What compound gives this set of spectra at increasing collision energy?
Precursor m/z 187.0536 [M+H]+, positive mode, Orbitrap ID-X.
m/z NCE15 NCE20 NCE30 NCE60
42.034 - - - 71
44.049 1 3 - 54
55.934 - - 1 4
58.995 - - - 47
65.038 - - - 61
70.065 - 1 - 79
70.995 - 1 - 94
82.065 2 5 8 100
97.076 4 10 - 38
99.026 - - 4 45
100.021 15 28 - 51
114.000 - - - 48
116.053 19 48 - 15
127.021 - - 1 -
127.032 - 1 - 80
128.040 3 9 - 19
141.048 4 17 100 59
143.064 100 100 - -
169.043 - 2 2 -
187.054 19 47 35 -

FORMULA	C7H10N2O2S
SMILES	CN(C)C(C(=O)O)c1cscn1
